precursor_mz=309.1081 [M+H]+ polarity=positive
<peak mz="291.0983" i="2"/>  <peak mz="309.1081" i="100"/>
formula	C14H16N2O6
smiles	COc1c2n(cc(C(=O)O)c1=O)CC1OCCC(C)N1C2=O
instrument	Orbitrap ID-X
collision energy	20% (normalized)
